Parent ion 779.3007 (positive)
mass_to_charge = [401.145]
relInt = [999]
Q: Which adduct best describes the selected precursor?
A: [2M+Na]+
Q: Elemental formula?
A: C20H21F3N2O2
Q: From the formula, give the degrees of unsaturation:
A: 10
Q: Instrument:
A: Bruker timsTOF Pro 2
Q: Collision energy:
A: 20 eV
Q: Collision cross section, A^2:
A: 268.8
